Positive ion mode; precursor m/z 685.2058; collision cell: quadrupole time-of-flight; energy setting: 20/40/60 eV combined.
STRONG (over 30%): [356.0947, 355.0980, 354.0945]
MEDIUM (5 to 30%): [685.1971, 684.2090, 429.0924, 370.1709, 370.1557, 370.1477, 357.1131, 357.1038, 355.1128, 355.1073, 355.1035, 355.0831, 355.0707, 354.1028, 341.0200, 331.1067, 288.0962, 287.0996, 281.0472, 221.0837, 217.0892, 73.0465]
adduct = [2M+Na]+
formula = C17H18ClN3O2
rdbe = 10
smiles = NC(=O)C1(NC(=O)c2ccc(Cl)c3ncccc23)CCCCC1
name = N-(1-carbamoylcyclohexyl)-8-chloroquinoline-5-carboxamide
